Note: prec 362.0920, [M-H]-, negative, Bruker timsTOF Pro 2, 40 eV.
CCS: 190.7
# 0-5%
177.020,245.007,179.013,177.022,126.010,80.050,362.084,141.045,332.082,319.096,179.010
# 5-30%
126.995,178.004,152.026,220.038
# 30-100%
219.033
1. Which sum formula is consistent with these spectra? C17H18ClN3O4
2. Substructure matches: alcohol; urea; benzene ring; pyridine; pyrrolidine; aryl chloride
3. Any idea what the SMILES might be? O=C(Nc1ccnc(Oc2ccccc2Cl)c1)N1CC(O)CC1CO
